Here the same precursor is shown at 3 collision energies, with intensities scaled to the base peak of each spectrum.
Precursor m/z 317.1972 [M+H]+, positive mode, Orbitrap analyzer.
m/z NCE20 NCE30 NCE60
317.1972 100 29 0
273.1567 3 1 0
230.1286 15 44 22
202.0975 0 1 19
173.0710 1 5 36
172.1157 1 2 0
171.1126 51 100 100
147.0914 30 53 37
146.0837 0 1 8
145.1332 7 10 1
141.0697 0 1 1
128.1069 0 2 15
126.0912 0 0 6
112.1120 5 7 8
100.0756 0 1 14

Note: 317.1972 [C17H25N4O2+] is the top peak at low CE, replaced by 171.1126 [C8H15N2O2+] once the energy is high.
- Exercise: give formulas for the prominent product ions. 230.1286 C13H16N3O+, 202.0975 C11H12N3O+, 173.0710 C10H9N2O+, 171.1126 C8H15N2O2+, 147.0914 C9H11N2+, 145.1332 C7H17N2O+, 128.1069 C7H14NO+, 100.0756 C5H10NO+
- Best-fit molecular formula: C17H24N4O2
- Translate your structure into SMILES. Cn1cc(NC(=O)NCCCN2CCOCC2)c2ccccc21
